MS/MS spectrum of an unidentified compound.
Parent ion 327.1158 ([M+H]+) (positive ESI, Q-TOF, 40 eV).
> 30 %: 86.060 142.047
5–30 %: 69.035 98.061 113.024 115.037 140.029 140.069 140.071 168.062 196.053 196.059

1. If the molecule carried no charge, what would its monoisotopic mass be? 326.1078
2. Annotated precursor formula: C15H17F2N2O4+
3. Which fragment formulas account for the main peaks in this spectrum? 142.047 C7H6F2N+, 115.037 C5H7O3+, 86.060 C4H8NO+
4. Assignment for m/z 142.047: C7H6F2N+
5. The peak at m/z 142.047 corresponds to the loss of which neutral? C8H11NO4
6. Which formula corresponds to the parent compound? C15H16F2N2O4
7. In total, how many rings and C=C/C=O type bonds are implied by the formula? 8
8. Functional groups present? carboxylic acid; amide; lactam; benzene ring; aryl fluoride
9. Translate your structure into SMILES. O=C(O)CCCNC(=O)C1CC(=O)N(c2cc(F)cc(F)c2)C1
